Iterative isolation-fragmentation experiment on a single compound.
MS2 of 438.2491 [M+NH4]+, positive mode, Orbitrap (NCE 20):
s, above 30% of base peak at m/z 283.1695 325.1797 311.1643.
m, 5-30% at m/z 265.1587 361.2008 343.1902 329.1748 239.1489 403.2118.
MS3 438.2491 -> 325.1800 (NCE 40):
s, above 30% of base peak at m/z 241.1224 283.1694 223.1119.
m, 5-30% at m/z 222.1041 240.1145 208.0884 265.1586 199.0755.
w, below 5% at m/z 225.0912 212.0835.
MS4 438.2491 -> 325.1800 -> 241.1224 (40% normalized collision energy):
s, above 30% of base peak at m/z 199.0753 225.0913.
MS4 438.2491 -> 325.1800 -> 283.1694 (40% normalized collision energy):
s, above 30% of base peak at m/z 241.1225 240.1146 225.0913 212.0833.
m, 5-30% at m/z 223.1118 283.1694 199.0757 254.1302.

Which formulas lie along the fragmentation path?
C23H36NO7+ -(C2H11NO4)-> C21H25O3+ -(C5H8O)-> C16H17O2+
C23H36NO7+ -(C2H11NO4)-> C21H25O3+ -(C2H2O)-> C19H23O2+
Identify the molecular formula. C23H32O7. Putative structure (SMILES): COC(=O)C1(C)CCC(O)C2(C)c3cc(O)c(C(C)C)cc3C(O)C(OC(C)=O)C12.
